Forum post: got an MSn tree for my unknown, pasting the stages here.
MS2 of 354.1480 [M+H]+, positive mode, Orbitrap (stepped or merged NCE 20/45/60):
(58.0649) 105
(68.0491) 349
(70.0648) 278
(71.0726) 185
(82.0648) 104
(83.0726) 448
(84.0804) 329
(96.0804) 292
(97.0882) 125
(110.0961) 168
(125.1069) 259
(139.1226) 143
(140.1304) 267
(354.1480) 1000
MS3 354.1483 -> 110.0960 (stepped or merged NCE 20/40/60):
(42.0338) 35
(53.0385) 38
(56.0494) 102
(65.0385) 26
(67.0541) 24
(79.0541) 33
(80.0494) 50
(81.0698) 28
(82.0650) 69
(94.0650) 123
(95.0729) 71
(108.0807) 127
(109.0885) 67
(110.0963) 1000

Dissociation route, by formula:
C16H24N3O4S+ -(C9H12N2O4S)-> C7H12N+
Formula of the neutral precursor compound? C16H23N3O4S. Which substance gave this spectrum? N-{1-azabicyclo[2.2.2]octan-3-yl}-N,2,5-trimethyl-3-nitrobenzene-1-sulfonamide. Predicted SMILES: Cc1cc([N+](=O)[O-])c(C)c(S(=O)(=O)N(C)C2CN3CCC2CC3)c1.
